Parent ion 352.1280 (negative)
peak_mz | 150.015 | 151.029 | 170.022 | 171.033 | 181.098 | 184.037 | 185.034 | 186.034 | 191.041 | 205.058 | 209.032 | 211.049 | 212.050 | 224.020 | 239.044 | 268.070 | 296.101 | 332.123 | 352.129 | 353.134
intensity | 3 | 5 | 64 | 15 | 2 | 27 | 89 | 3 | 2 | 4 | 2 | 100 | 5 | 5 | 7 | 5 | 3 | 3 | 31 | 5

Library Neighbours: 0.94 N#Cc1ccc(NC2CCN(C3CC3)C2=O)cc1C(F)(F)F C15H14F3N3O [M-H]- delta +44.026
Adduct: [M-H]-
Neutral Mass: 353.1351
Candidate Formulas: C17H18F3N3O2 (+0.5 ppm), C11H20FN5O7 (+1.7 ppm), C10H15F4N9O (+4.8 ppm), C13H14F3N9 (+8.1 ppm); 66 CHNOPSFCl formulas within 10 ppm
Formula: C17H18F3N3O2
Smiles: N#Cc1ccc(NC2CCN(C3CCOCC3)C2=O)cc1C(F)(F)F
Name: 4-{[1-(oxan-4-yl)-2-oxopyrrolidin-3-yl]amino}-2-(trifluoromethyl)benzonitrile
Instrument: Bruker timsTOF Pro 2
Collision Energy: 40 eV
Ccs: 184.6
